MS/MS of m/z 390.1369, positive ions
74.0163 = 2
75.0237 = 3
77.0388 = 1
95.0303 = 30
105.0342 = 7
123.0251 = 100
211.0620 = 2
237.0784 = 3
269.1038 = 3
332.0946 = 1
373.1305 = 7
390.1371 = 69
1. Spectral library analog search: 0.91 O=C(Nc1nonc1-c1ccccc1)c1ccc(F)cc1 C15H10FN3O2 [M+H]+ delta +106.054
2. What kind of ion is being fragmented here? [M+H]+
3. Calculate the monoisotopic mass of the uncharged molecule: 389.1288
4. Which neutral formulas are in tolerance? C10H19ClF3N9O2 (-1.6 ppm), C21H16FN5O2 (+2.1 ppm), C16H22F2N3O4P (-5.1 ppm); 116 CHNOPSFCl formulas within 10 ppm
5. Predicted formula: C21H16FN5O2
6. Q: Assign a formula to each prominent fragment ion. 269.1038 C14H13N4O2+, 123.0251 C7H4FO+, 95.0303 C6H4F+
7. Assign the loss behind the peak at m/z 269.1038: C7H4FN
8. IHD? 16
9. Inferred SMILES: c1(NC(=O)c2ccc(F)cc2)c(C#N)c2nc3ccccc3nc2n1CCOC
10. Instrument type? Bruker timsTOF Pro 2
11. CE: stepped 20/40/60 eV
12. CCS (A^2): 195.1
